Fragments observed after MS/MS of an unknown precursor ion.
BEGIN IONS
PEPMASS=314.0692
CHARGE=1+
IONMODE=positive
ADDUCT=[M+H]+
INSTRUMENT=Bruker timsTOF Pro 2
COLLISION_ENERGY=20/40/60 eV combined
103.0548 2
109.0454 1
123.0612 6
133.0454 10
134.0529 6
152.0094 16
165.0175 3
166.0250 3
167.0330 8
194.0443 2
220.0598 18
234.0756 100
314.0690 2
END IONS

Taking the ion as [M+H]+, the neutral mass is 314.0692 - 1.0073 = 313.0619 Da.
Searched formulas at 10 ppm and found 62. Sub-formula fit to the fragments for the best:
C11H9F2N5O4 -1.1 ppm, 100%
C14H8FN5O3 +2.6 ppm, 100%
C14H16FNO2S2 +4.1 ppm, 100%
C9H8F5N5O2 +6.7 ppm, 100%
Equal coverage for C14H16FNO2S2 and C11H9F2N5O4 in the MS/MS; the formula we report is C14H16FNO2S2 (+4.1 ppm, RDBE 7).
Explained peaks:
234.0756 C13H13FNS+, loss of CH4O2S
220.0598 C12H11FNS+, loss of C2H6O2S
Match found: C14H16FNO2S2 / Cc1sc(C(C)(C)S(C)(=O)=O)nc1-c1ccc(F)cc1
